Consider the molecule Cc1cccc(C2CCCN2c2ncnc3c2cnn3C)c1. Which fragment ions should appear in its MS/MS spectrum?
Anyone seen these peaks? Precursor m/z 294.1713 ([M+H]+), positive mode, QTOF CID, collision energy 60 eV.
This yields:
[105.0707, 100]  [115.0552, 87]  [129.0709, 81]  [130.0783, 57]  [133.0518, 46]  [128.0630, 43]  [91.0553, 34]  [117.0707, 22]  [103.0553, 16]  [79.0555, 15]
[77.0399, 15]  [127.0553, 14]
